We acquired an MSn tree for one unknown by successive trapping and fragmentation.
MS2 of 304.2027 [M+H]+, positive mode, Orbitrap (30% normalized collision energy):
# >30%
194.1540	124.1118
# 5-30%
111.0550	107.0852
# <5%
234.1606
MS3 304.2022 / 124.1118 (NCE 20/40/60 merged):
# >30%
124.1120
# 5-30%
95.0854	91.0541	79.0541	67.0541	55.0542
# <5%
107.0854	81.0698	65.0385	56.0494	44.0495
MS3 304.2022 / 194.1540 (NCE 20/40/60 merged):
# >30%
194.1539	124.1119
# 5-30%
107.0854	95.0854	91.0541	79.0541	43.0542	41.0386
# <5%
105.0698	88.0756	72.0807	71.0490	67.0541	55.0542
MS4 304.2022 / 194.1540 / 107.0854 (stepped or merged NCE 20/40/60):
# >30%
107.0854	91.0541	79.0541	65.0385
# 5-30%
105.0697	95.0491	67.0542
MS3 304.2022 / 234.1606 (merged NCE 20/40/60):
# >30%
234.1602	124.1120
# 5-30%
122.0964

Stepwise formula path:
C17H26N3O2+, minus C9H12N2O2 gives C8H14N+
C17H26N3O2+, minus C5H6N2O gives C12H20NO+, minus C4H9NO gives C8H11+
C17H26N3O2+, minus C4H6O gives C13H20N3O+
1. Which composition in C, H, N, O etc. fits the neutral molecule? C17H25N3O2
2. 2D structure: Cc1cnc(OCC23CCCC2CN(C(=O)C(C)C)C3)nc1
